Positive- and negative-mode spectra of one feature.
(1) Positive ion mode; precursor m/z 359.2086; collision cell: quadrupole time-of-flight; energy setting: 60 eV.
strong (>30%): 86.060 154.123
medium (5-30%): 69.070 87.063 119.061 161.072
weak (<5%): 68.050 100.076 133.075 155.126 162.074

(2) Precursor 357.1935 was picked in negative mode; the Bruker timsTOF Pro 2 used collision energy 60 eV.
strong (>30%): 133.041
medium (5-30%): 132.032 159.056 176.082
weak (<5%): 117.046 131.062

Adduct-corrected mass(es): 358.2013 from 359.2086 as [M+H]+, 358.2008 from 357.1935 as [M-H]-.
Question: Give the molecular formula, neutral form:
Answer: C19H26N4O3
Question: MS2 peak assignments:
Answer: from the [M-H]- precursor, 176.082 C9H10N3O-, 159.056 C9H7N2O-, 133.041 C7H5N2O-, 132.032 C7H4N2O-, 117.046 C7H5N2-
Question: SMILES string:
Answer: O=C(NCCn1c(=O)[nH]c2ccccc21)C1COCCN1CC1CCC1
